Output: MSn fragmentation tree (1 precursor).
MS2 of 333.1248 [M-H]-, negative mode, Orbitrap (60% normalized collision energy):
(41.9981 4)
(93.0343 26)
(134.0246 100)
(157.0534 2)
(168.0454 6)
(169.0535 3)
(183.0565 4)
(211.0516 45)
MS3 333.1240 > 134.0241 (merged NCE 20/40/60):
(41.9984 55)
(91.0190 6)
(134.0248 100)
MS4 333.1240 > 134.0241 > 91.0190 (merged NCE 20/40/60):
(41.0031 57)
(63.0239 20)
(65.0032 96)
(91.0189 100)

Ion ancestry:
C20H17N2O3- -(C13H13NO)-> C7H4NO2- -(CHNO)-> C6H3O-
FORMULA: C20H18N2O3
SMILES: O=C(Nc1cccc(OCCOc2ccccc2)c1)c1cccnc1
